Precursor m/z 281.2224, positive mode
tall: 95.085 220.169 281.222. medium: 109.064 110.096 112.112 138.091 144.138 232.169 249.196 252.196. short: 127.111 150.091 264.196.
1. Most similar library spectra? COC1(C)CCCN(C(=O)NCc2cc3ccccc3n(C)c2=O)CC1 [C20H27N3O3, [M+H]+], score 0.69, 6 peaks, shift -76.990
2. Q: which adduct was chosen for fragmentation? [M+H]+
3. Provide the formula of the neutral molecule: C16H28N2O2
4. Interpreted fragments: 252.196 C15H26NO2+, 249.196 C15H25N2O+, 220.169 C14H22NO+, 144.138 C8H18NO+, 138.091 C8H12NO+, 112.112 C7H14N+, 109.064 C7H9O+, 95.085 C7H11+
5. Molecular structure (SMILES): N(CC1CCC(OC)CC1)C(=O)C1NCC12CCCC2
6. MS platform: Orbitrap ID-X
7. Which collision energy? 20% (normalized)
